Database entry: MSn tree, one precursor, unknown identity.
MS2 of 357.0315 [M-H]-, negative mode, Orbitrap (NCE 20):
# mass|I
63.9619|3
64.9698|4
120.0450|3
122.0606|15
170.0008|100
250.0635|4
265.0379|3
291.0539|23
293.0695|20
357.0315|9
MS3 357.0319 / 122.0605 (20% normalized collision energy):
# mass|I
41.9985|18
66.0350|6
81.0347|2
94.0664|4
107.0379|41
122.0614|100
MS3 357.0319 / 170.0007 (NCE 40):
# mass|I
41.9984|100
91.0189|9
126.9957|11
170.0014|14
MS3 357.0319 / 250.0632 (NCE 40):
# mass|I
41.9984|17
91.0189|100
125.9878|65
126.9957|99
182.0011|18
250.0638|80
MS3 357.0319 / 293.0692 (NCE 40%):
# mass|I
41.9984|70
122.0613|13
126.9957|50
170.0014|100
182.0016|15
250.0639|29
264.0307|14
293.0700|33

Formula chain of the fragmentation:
C14H14ClN2O5S-, minus C7H6ClNO4S gives C7H8NO-
C14H14ClN2O5S-, minus C7H9NO3S gives C7H5ClNO2-
C14H14ClN2O5S-, minus CHNO3S gives C13H13ClNO2-
C14H14ClN2O5S-, minus O2S gives C14H14ClN2O3-
{"formula": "C14H15ClN2O5S", "smiles": "NC(=O)C1CCS(=O)(=O)C12CN(C(=O)c1ccc(Cl)c(O)c1)C2"}
